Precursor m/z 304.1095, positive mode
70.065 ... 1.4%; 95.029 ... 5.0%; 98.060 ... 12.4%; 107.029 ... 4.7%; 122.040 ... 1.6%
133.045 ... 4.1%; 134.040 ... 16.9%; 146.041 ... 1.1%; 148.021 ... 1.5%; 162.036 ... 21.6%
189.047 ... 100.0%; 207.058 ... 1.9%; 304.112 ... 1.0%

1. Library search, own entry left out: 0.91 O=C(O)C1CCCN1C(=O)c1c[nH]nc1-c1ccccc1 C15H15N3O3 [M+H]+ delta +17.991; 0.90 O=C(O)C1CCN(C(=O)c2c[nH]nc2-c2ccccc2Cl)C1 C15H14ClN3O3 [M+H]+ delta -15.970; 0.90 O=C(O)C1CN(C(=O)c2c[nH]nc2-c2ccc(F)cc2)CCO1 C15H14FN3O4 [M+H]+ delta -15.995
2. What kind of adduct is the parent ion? [M+H]+
3. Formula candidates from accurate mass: C15H14FN3O3 (+1.0 ppm), C12H15F2N3O4 (-2.8 ppm), C13H11F2N7 (-7.2 ppm), C8H17N9S2 (-8.6 ppm); 47 CHNOPSFCl formulas within 10 ppm
4. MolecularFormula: C15H14FN3O3
5. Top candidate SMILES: O=C1CCC(COC(=O)c2c[nH]nc2-c2ccc(F)cc2)N1
6. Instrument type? Bruker timsTOF Pro 2
7. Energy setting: stepped 20/40/60 eV
8. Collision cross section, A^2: 163.3
